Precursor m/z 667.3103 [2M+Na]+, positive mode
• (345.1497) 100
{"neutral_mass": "322.1605", "formula": "C16H20F2N4O", "fragments": "345.1497 C16H20F2N4NaO+", "instrument": "Bruker timsTOF Pro 2", "collision_energy": "40 eV", "ccs": "285.1"}
